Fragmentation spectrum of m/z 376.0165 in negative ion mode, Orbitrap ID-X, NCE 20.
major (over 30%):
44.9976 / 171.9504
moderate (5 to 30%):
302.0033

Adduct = [M+HCOO]-
Formula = C12H10BrN7
Groups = pyridine, pyrimidine, aryl bromide
Smiles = Brc1cnc(NCc2cn(-c3ccncc3)nn2)nc1
